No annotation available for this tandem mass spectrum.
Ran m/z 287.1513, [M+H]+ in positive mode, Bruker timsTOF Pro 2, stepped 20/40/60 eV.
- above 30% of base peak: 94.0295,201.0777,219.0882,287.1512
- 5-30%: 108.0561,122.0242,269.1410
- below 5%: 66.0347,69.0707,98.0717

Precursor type [M+H]+; M(neutral) = 287.1513 - 1.0073 = 286.1440 Da.
Only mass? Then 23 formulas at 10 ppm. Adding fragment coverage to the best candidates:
C13H23N2O3P -2.1 ppm, 100%
C15H18N4O2 +3.7 ppm, 100%
C10H19ClN8 +6.7 ppm, 94%
C8H15FN10O +9.1 ppm, 100%
Coverage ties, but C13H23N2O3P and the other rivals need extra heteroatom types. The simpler C15H18N4O2 is right (+3.7 ppm; RDBE 9).
Main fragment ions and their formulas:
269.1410 C15H17N4O+, loss of water (H2O)
219.0882 C10H11N4O2+, loss of C5H8
201.0777 C10H9N4O+, loss of C5H10O
122.0242 C6H4NO2+, loss of C9H15N3
108.0561 C5H6N3+, loss of C10H13NO2
94.0295 C5H4NO+, loss of C10H15N3O
69.0707 C5H9+, loss of C10H10N4O2
Each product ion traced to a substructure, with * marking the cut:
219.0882 *n1nc(NC(=O)c2cccc(=O)[nH]2)cc1C
122.0242 *C(=O)c1cccc(=O)[nH]1
94.0295 *c1cccc(=O)[nH]1
69.0707 *C(C)C1CC1
Note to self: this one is Cc1cc(NC(=O)c2cccc(=O)[nH]2)nn1C(C)C1CC1, C15H18N4O2.
Closely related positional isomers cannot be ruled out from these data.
